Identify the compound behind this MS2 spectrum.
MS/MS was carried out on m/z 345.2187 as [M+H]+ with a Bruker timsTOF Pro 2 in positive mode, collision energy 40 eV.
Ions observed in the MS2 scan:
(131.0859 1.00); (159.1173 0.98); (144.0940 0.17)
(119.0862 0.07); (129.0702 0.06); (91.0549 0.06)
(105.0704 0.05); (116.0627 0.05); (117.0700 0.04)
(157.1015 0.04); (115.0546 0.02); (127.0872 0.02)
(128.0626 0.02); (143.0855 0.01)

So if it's [M+H]+, the molecule itself is 345.2187 - 1.0073 = 344.2114 Da.
formula_candidates=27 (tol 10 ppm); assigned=C20H28N2O3; error=+4.2 ppm; rdbe=8
Can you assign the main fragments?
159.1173 C12H15+, loss of C8H14N2O3
144.0940 C11H12+, loss of C9H17N2O3
131.0859 C10H11+, loss of C10H18N2O3
129.0702 C10H9+, loss of C10H20N2O3
119.0862 C9H11+, loss of C11H18N2O3
105.0704 C8H9+, loss of C12H20N2O3
91.0549 C7H7+, loss of C13H22N2O3
Give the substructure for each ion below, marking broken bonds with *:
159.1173 *C1(c2cc(C)cc(C)c2)CCC1
105.0704 *c1cc(C)cc(C)c1
These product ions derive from COC(=O)N1CCCN(C(=O)C2(c3cc(C)cc(C)c3)CCC2)CC1, molecular formula C20H28N2O3.
